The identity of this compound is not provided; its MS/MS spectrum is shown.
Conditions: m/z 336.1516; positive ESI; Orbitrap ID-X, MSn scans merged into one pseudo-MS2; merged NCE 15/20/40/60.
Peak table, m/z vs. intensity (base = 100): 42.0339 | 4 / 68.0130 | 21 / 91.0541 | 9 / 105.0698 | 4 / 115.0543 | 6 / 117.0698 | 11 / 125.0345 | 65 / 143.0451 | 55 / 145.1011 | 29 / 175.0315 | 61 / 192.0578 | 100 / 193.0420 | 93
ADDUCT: [M+H]+
FORMULA: C17H19F2N3O2
SMILES: Cn1nc(C(=O)NC2(C)CCCc3ccccc32)cc1OC(F)F
